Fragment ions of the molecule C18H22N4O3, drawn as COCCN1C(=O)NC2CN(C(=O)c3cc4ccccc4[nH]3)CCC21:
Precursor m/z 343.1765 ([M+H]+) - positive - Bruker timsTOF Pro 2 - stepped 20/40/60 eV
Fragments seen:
```
82.066:4 (C5H8N+)
89.039:19
114.092:7 (C6H12NO+)
116.050:22 (C8H6N+)
125.071:3 (C6H9N2O+)
144.045:100 (C9H6NO+)
168.114:25 (C8H14N3O+)
194.093:4 (C9H12N3O2+)
200.140:30 (C9H18N3O2+)
226.119:13 (C10H16N3O3+)
311.152:17 (C17H19N4O2+)
343.178:48 (C18H23N4O3+)
```
